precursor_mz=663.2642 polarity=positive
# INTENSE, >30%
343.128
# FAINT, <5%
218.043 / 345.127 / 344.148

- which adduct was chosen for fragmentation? [2M+Na]+
- Neutral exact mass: 320.1372
- So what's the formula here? C16H20N2O5
- Structure, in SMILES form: O=C(O)CC1CCCCN1C(=O)c1coc2c1C(=O)NCCC2
- Instrument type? Bruker timsTOF Pro 2
- Collision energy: 40 eV
- CCS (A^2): 243.4
